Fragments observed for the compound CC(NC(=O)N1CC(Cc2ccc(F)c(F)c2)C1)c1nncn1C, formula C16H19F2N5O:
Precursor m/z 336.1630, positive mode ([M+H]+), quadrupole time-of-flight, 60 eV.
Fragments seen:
m/z, rel_int, ion
110.0721, 100.0, 
127.0362, 43.9, C7H5F2+
84.0567, 15.0, C3H6N3+
153.0779, 9.4, C6H9N4O+
152.0447, 6.1, C9H6F2+
167.0672, 5.6, C10H9F2+
147.0614, 5.0, 
165.0522, 3.7, C10H7F2+
82.0408, 3.6, 
146.0527, 3.0, 
151.0365, 2.6, C9H5F2+
145.0460, 2.1, 
Ion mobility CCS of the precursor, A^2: 170.5
